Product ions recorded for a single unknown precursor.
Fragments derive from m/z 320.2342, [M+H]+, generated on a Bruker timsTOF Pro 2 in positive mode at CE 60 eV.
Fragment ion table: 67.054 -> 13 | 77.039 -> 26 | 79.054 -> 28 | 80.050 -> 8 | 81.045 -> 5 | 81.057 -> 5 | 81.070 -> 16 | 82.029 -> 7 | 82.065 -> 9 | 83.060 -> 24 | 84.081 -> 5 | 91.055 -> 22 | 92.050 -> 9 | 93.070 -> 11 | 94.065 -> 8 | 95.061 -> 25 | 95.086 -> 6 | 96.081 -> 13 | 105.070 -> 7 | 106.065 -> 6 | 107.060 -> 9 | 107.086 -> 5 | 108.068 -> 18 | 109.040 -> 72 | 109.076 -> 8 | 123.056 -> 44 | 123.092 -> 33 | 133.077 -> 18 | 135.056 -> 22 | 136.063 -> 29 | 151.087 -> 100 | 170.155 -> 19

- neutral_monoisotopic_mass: 319.2260
- Write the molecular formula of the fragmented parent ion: C18H30N3O2+
- Top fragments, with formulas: 151.087 C8H11N2O+; 136.063 C7H8N2O+; 123.092 C7H11N2+; 109.040 C5H5N2O+; 79.054 C6H7+
- Can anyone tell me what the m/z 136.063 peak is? C7H8N2O+
- Interpret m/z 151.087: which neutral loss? C10H19NO
- Formula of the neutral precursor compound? C18H29N3O2
- Rings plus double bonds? 6
- Detected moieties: amide; piperidine; pyrazole
- In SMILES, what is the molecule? C1COCC(C2CCN(C(=O)c3c(C)n[nH]c3C(C)C)CC2)C1
- Proper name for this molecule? 1-[3-methyl-5-(propan-2-yl)-1H-pyrazole-4-carbonyl]-4-(oxan-3-yl)piperidine
